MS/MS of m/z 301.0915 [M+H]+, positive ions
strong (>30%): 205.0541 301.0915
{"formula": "C15H13FN4S", "groups": "benzene ring; pyrazole; aryl fluoride", "smiles": "Cc1cc(C)n(-c2nccnc2Sc2ccccc2F)n1", "name": "2-(3,5-dimethyl-1H-pyrazol-1-yl)-3-[(2-fluorophenyl)sulfanyl]pyrazine", "instrument": "Orbitrap ID-X", "collision_energy": "NCE 20%"}
